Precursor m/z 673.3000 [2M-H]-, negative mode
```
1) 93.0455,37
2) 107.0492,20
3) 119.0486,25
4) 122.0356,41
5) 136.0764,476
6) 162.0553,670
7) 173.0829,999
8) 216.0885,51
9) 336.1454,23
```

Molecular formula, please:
C18H19N5O2
Candidate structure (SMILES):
c1ccc(CCNC(=O)Nc2cc(C)nn2-c2ccccn2)cc1O
Instrument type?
Bruker timsTOF Pro 2
CE:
60 eV
CCS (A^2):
243.2
